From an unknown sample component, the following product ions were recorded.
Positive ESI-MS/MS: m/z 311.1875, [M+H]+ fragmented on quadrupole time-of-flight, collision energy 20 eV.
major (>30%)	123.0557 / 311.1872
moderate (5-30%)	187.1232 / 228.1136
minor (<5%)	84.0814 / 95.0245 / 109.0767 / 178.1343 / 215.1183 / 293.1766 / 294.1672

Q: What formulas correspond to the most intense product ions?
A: 228.1136 C13H14N3O+; 187.1232 C12H15N2+; 123.0557 C6H7N2O+
Q: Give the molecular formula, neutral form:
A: C18H22N4O
Q: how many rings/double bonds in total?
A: 10
Q: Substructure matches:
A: amide; tertiary amine; benzene ring; pyrrolidine; pyrazole
Q: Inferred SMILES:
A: CCn1cc(C(=O)N2CC3CCCN3Cc3ccccc32)cn1
Q: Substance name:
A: 9-(1-ethyl-1H-pyrazole-4-carbonyl)-3,9-diazatricyclo[8.4.0.0,3,7]tetradeca-1(14),10,12-triene
